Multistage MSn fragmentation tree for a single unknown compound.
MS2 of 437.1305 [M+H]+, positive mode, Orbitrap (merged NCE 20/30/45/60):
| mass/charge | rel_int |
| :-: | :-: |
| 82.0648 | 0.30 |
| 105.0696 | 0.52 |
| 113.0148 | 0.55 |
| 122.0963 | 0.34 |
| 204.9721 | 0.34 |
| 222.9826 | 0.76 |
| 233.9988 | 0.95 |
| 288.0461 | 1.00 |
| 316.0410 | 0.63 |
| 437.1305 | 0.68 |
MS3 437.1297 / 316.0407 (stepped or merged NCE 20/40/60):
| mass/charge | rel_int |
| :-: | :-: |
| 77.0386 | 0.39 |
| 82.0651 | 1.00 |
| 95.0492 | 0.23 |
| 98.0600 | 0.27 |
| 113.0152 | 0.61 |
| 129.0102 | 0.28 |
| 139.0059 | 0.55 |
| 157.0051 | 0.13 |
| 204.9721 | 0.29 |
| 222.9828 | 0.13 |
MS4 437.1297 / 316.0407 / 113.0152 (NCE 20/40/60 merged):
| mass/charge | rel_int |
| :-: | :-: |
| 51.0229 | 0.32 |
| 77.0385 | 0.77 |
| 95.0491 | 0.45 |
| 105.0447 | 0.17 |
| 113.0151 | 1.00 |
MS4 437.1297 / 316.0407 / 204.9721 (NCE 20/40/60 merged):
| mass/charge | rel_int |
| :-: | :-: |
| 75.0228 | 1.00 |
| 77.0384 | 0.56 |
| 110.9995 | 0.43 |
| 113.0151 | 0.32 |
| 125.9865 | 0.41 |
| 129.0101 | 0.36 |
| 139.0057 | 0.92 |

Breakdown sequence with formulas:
C21H26ClN2O4S+, minus C8H11N gives C13H15ClNO4S+, minus C7H9NO4S gives C6H6Cl+
C21H26ClN2O4S+, minus C8H11N gives C13H15ClNO4S+, minus C6H9NO gives C7H6ClO3S+
Question: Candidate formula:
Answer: C21H25ClN2O4S
Question: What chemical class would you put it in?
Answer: Benzenoids > Benzene and substituted derivatives
Question: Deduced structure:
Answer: COc1ccc(Cl)cc1S(=O)(=O)N1CCC(C(=O)NCCc2ccccc2)CC1
